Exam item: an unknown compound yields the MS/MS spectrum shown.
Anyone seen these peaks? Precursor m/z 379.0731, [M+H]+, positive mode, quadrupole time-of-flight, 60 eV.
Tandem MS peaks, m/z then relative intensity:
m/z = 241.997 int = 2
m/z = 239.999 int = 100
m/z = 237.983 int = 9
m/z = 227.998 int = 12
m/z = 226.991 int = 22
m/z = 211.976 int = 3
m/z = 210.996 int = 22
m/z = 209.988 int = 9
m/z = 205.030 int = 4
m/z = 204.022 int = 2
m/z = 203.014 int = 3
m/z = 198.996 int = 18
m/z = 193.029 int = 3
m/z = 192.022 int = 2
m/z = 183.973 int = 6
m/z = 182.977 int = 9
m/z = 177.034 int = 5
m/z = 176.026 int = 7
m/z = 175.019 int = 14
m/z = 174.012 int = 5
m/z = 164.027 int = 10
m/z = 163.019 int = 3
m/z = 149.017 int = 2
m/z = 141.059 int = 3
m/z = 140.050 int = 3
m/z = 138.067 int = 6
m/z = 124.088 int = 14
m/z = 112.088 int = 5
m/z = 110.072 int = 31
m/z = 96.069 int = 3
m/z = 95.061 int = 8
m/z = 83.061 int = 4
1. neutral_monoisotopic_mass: 378.0650
2. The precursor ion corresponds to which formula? C17H17Cl2N4O2+
3. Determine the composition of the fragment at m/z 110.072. C5H8N3+
4. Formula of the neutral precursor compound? C17H16Cl2N4O2
5. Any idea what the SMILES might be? Cc1ccc2c(Cl)cc(Cl)c(OCC(=O)Nc3cc(C)nn3C)c2n1
